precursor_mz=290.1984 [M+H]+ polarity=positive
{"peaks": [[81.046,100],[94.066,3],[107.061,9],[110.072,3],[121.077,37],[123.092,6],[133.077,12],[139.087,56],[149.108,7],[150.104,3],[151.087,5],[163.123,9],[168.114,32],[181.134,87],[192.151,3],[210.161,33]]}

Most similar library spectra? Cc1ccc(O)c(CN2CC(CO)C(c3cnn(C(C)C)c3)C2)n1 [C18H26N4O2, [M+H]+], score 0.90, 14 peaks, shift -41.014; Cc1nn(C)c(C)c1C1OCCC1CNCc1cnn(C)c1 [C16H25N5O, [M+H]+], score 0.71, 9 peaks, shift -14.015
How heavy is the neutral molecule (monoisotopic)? 289.1903
Identify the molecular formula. C15H23N5O
Name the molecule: [(3S,4R)-1-[(1H-imidazol-5-yl)methyl]-4-[1-(propan-2-yl)-1H-pyrazol-4-yl]pyrrolidin-3-yl]methanol
Enter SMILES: CC(C)n1cc(C2CN(Cc3cnc[nH]3)CC2CO)cn1
Instrument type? Bruker timsTOF Pro 2
Collision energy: 40 eV
